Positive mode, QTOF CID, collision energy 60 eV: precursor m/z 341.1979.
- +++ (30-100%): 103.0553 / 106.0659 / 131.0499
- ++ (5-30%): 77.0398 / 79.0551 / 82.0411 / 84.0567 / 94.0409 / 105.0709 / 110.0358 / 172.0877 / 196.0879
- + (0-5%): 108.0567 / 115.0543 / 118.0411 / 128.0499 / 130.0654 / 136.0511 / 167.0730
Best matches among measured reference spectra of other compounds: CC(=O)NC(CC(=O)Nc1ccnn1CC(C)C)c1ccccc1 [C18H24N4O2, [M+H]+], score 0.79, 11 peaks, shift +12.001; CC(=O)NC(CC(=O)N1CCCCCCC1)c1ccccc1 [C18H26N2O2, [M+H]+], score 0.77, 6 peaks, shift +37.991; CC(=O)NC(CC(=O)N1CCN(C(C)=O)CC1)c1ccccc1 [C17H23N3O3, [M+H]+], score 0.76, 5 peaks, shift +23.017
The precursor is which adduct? [M+H]+
What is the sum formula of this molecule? C19H24N4O2
Which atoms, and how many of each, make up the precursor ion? C19H25N4O2+
Top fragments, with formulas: 172.0877 C10H10N3+, 131.0499 C9H7O+, 110.0358 C4H4N3O+, 106.0659 C7H8N+, 103.0553 C8H7+, 84.0567 C3H6N3+, 79.0551 C6H7+, 77.0398 C6H5+
Which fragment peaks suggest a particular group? 77.0398 = phenyl
Predicted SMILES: CC(=O)NC(CC(=O)Nc1ccnn1C1CCCC1)c1ccccc1
